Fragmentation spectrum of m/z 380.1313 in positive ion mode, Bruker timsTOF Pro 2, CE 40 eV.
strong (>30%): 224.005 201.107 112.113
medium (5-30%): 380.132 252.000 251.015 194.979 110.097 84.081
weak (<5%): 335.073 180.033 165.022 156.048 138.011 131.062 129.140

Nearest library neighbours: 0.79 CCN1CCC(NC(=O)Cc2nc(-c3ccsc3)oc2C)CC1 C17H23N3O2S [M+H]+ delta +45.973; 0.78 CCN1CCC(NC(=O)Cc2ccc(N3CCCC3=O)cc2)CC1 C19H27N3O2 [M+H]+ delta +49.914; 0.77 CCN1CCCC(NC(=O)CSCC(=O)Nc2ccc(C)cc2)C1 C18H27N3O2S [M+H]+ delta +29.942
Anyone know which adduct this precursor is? [M+H]+
What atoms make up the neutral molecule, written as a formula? C17H22ClN5OS
Peaks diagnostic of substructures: 84.081 = tetrahydropyridinium (piperidine type)
Predicted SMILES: CCN1CCC(NC(=O)CSc2nnc(-c3ccc(Cl)cc3)[nH]2)CC1
